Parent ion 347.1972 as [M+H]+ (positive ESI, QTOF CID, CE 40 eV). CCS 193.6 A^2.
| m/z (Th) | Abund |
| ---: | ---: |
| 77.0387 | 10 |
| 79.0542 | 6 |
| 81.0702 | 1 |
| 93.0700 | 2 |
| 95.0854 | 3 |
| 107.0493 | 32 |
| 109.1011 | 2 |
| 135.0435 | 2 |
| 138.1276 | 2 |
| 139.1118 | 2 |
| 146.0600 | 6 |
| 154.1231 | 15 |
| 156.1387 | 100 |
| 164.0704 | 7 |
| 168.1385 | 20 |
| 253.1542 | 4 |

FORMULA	C19H26N2O4
SMILES	O=C(COc1ccccc1)NCC(=O)N1CCC(C2CCOCC2)C1
